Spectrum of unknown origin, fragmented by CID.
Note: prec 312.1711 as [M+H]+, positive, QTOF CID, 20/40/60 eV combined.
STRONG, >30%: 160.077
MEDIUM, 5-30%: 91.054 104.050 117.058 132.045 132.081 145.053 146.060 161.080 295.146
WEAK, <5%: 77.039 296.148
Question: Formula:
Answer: C18H21N3O2
Question: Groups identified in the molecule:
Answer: amide, aniline nitrogen, benzene ring
Question: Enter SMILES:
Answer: CCN(C(=O)CNc1cccc(C)c1C(N)=O)c1ccccc1
